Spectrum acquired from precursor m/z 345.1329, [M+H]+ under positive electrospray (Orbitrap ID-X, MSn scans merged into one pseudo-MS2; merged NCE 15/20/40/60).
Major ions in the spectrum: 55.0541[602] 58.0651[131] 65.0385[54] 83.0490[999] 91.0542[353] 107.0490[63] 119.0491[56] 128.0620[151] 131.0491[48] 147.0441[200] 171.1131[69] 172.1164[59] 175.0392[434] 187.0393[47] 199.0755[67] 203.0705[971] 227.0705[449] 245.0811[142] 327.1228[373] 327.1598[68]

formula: C19H20O6
precursor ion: C19H21O6+
diagnostic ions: 91.0542 = benzyl/tropylium
np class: Shikimates and Phenylpropanoids / Coumarins
smiles: CC=C(C)C(=O)OC1c2c(ccc3ccc(=O)oc23)OC(C)(C)C1O
name: Qianhucoumarin A
